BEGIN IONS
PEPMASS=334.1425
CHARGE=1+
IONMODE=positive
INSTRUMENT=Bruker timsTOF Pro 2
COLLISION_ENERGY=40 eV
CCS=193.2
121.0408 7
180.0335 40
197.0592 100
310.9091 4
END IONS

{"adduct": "[M+H]+", "candidate_formulas": "C14H16FN7O2 (+0.8 ppm), C16H20ClN5O (-1.2 ppm), C10H21F2N3O7 (+1.4 ppm); 51 CHNOPSFCl formulas within 10 ppm", "formula": "C16H20ClN5O", "fragments": "197.0592 C8H10ClN4+, 180.0335 C8H7ClN3+", "rdbe": "9", "smiles": "CC1CC=CCC1NC(=O)NCCc1cnc2c(Cl)cnn2c1"}
